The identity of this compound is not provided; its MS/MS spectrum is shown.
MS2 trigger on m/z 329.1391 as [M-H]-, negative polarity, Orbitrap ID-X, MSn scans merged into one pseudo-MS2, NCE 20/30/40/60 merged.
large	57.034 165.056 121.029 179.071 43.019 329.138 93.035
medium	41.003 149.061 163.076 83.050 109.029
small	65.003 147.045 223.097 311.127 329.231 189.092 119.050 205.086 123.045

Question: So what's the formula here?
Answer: C19H22O5
Question: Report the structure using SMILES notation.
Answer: O=C(CCc1ccc(O)cc1)CC(O)CCc1ccc(O)c(O)c1
Question: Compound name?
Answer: (5S)-7-(3,4-dihydroxyphenyl)-5-hydroxy-1-(4-hydroxyphenyl)heptan-3-one
